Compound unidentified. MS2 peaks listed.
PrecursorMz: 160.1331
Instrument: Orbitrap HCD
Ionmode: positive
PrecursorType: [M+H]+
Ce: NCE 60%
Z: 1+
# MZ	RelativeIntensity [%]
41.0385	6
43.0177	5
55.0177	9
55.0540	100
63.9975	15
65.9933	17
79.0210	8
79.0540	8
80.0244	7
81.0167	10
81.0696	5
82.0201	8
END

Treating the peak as [M+H]+ leaves a neutral of 160.1331 - 1.0073 = 159.1258 Da.
A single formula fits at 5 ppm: C8H17NO2 (-0.7 ppm; RDBE 1).
Annotated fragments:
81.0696 C6H9+, loss of C2H9NO2
79.0540 C6H7+, loss of C2H11NO2
55.0540 C4H7+, loss of C4H11NO2
55.0177 C3H3O+, loss of C5H15NO
43.0177 C2H3O+, loss of C6H15NO
41.0385 C3H5+, loss of C5H13NO2
The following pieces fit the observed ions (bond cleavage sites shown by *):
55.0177 *CCC(*)=O
The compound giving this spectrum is 8-Aminooctanoic acid, C8H17NO2, SMILES NCCCCCCCC(=O)O.
